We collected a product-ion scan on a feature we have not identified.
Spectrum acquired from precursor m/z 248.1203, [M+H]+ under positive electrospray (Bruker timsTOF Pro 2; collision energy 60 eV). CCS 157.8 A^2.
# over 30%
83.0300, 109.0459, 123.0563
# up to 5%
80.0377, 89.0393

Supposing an [M+H]+ ion, M works out to 248.1203 - 1.0073 = 247.1130 Da.
Accurate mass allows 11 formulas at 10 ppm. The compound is C13H14FN3O (+3.8 ppm, 8 rings plus double bonds).
Proposed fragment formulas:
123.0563 C6H7N2O+, loss of C7H8FN
109.0459 C7H6F+, loss of C6H9N3O; fluorobenzyl
Confirmed: c1(C)cc(C(=O)NCc2cccc(F)c2)nn1C (C13H14FN3O).
